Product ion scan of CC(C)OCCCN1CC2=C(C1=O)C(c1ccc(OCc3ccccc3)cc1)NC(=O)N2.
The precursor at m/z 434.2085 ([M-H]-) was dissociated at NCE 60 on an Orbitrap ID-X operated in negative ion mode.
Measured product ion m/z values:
{"mass_to_charge": [41.9979, 65.9978, 93.0337, 122.0350, 130.0413, 147.0063, 148.0141, 156.0443, 157.0521, 162.0658, 171.0552, 172.0390, 199.0498, 201.0654, 222.1231, 248.1023, 250.1180, 272.1273, 299.1380, 342.1436], "h": [787, 52, 62, 46, 50, 21, 27, 350, 219, 22, 22, 24, 42, 63, 999, 122, 383, 47, 432, 945], "label": ["CNO-", "C3NO-", "C6H5O-", "C5H4N3O-", "", "", "C6H2N3O2-", "C10H6NO-", "", "C8H8N3O-", "C10H7N2O-", "C10H6NO2-", "C11H7N2O2-", "C11H9N2O2-", "C11H16N3O2-", "", "C12H16N3O3-", "", "C17H19N2O3-", "C18H20N3O4-"]}
